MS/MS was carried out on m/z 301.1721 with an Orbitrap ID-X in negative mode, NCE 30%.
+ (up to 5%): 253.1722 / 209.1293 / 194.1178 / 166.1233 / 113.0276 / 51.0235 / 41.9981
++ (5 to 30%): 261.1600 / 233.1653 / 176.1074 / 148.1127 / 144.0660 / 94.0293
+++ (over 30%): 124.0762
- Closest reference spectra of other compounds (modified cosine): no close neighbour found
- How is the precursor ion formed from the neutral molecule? [M-H]-
- Neutral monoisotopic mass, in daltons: 302.1806
- Formula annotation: C15H24F2N2O2
- Class-specific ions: 41.9981 = cyanate
- Can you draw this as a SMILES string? CC(C)NC(=O)C1CCCC(NC(=O)C2C(C)C2(F)F)C1
